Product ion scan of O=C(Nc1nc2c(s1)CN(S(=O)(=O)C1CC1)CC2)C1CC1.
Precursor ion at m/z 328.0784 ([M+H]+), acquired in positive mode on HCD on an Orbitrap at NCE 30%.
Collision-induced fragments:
strong (>30%): 260.0526 [C9H14N3O2S2+]
medium (5-30%): 69.0334 [C4H5O+] 127.0326 [C5H7N2S+] 328.0790 [C13H18N3O3S2+]
